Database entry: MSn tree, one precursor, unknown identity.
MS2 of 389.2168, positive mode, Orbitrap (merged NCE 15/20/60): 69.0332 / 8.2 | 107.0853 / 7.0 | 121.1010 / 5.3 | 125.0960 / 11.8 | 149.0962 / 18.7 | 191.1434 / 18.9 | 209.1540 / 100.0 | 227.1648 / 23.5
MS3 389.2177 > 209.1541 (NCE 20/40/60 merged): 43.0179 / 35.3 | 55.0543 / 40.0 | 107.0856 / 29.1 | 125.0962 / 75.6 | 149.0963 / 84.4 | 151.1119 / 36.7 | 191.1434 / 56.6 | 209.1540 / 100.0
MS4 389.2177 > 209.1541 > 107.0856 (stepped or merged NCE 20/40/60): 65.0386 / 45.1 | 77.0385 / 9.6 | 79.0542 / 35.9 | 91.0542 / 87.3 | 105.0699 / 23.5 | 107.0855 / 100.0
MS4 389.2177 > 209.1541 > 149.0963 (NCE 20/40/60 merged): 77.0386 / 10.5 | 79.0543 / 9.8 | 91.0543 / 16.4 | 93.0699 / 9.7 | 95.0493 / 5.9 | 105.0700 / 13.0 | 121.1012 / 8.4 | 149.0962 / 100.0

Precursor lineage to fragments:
C19H33O8+ -(C6H12O6)-> C13H21O2+ -(C5H10O2)-> C8H11+
C19H33O8+ -(C6H12O6)-> C13H21O2+ -(C3H8O)-> C10H13O+
Q: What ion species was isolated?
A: [M+H]+
Q: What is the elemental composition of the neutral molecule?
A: C19H32O8
Q: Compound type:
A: Lipids and lipid-like molecules > Fatty Acyls > Fatty acyl glycosides
Q: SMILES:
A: CC1=CC(=O)CC(C)(C)C1(O)CCC(C)OC1OC(CO)C(O)C(O)C1O
Q: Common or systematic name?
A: icariside B5
